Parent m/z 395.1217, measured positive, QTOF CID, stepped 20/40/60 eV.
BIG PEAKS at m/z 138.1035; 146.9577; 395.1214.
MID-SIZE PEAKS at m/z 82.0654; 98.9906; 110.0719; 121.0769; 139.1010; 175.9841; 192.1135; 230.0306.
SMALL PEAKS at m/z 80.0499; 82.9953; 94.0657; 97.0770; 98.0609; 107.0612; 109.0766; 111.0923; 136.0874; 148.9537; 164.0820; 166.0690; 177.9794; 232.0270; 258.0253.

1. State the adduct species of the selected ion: [M+H]+
2. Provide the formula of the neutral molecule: C17H22N4O3S2
3. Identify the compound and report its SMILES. Cn1nc2c(c1NC(=O)C1CCN(S(=O)(=O)c3cccs3)CC1)CCC2
